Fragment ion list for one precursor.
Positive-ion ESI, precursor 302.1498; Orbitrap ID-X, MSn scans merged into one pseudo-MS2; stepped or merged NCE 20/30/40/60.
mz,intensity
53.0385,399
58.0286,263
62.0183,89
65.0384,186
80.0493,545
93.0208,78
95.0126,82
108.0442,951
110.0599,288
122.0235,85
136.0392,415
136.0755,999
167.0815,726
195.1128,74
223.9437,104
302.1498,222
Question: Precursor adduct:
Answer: [M+H]+
Question: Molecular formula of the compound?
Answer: C16H19N3O3
Question: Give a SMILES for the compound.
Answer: CCOc1ncccc1CN(C)C(=O)c1ccc(OC)nc1
Question: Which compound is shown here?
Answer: N-[(2-ETHOXYPYRIDIN-3-YL)METHYL]-6-METHOXY-N-METHYLPYRIDINE-3-CARBOXAMIDE
